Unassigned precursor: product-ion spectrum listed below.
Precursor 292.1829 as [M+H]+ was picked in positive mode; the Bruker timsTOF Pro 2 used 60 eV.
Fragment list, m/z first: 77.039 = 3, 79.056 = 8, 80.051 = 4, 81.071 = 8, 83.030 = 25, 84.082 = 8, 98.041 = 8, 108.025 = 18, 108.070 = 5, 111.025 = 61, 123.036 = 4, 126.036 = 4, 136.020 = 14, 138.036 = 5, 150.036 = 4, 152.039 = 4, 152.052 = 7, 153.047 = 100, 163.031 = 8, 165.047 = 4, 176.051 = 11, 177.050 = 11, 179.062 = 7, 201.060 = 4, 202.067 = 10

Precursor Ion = C16H23FN3O+
Formula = C16H22FN3O
Smiles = CC1(C)CC(Nc2nc3cc(F)ccc3o2)CC(C)(C)N1
